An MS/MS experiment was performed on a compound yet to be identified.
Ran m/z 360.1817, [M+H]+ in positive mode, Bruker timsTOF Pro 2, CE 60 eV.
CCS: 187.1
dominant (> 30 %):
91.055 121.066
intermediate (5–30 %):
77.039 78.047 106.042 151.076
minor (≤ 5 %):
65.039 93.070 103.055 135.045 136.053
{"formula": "C20H25NO5", "smiles": "COc1ccc(CN(C)C(=O)COc2ccc(C)cc2OC)c(OC)c1"}
